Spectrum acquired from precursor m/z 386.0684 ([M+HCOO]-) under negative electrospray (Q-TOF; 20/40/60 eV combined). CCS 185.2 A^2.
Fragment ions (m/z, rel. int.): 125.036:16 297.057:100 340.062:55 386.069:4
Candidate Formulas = C9H14F2N5O5P (+0.4 ppm), C15H17Cl2N3O2 (+1.2 ppm), C10H17ClFN5O3S (-6.7 ppm), C19H11N5S (-9.7 ppm); 99 CHNOPSFCl formulas within 10 ppm
Formula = C15H17Cl2N3O2
Groups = amide, urea, benzene ring, aryl chloride
Smiles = CC1c2cc(Cl)c(Cl)cc2CCN1C(=O)C1(NC(N)=O)CC1
